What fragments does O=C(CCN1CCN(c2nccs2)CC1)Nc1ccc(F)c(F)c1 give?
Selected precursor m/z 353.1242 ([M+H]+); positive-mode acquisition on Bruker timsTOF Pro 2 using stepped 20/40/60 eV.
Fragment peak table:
**Intense (>30%)** 182.0753 127.0330 [C5H7N2S+] 353.1247 [C16H19F2N4OS+]
**Moderate (5-30%)** 82.0652 [C5H8N+] 153.0484 [C7H9N2S+] 101.0172 [C3H5N2S+] 80.0496 [C5H6N+] 100.0217 139.0330 184.0711
**Faint (<5%)** 129.0287 125.0172 [C5H5N2S+]
Ion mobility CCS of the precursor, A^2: 186.4
